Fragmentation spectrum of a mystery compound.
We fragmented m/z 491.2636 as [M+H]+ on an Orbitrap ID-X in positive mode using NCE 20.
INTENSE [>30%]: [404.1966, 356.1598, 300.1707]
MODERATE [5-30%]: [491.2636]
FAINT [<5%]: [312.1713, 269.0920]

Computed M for [M+H]+: 491.2636 - 1.0073 = 490.2563
Within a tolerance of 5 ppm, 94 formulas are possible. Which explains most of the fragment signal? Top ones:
C19H33F3N10S +0.2 ppm, 100%
C21H31FN10O3 -0.3 ppm, 100%
C22H35N8O3P -1.3 ppm, 100%
C28H34N4O4 -3.4 ppm, 100%
Fragment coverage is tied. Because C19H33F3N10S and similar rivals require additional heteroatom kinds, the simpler C28H34N4O4 is chosen (-3.4 ppm; RDBE 14).
Proposed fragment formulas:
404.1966 C24H26N3O3+, loss of morpholine (C4H9NO)
356.1598 C19H22N3O4+, loss of C9H13N
312.1713 C18H22N3O2+, loss of C10H13NO2
300.1707 C17H22N3O2+, loss of C11H13NO2
269.0920 C15H13N2O3+, loss of C13H22N2O
Our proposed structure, CC(C)c1ccc(NC(=O)CN2C(=O)C3CCCCN3c3ccc(C(=O)N4CCOCC4)cc32)cc1, matches the formula C28H34N4O4.
Configuration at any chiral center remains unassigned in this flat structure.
